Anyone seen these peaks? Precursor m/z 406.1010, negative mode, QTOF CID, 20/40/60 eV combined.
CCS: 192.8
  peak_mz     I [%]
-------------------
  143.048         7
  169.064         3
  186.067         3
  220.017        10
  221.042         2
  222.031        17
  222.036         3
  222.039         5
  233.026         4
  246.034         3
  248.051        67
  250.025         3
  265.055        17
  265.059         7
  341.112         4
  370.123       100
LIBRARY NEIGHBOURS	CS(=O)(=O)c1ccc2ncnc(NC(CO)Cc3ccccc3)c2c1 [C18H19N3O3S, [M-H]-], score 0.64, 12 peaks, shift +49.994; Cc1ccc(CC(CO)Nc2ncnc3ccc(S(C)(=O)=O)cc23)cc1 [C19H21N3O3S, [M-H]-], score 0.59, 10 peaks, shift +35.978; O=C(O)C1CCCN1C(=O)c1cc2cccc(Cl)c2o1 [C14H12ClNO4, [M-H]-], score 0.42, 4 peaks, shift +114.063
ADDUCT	[M+Cl]-
FORMULA	C19H21N3O3S
PRECURSOR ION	C19H21ClN3O3S-
FRAGMENTS	370.123 C19H20N3O3S-, 246.034 C11H8N3O2S-
GROUPS	sulfone; alcohol; benzene ring; pyrimidine
SMILES	Cc1ccccc1CC(CO)Nc1ncnc2ccc(S(C)(=O)=O)cc12
